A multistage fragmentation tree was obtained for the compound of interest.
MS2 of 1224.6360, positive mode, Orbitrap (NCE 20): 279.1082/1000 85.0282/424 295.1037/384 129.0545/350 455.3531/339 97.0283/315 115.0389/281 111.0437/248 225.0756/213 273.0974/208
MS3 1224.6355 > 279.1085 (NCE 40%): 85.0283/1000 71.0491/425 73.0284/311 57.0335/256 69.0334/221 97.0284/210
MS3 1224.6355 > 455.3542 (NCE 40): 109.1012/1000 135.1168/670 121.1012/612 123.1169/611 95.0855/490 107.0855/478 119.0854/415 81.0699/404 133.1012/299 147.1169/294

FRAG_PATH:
C58H98NO26+ -(C28H51NO23)-> C30H47O3+
1. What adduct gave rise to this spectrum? [M+NH4]+
2. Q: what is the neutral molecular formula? C58H94O26
3. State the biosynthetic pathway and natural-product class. Terpenoids / Triterpenoids / Oleanane triterpenoids
4. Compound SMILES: CC(C)=CC1CC(C)(O)C2C3CCC4C5(C)CCC(OC6OCC(O)C(OC7OC(COC8OC(CO)C(O)C(O)C8O)C(O)C(O)C7OC7OCC(O)C(O)C7O)C6OC6OC(C)C(O)C(O)C6O)C(C)(C)C5CCC4(C)C34COC2(C4)O1
5. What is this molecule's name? Jujuboside A
6. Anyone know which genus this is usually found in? Ziziphus
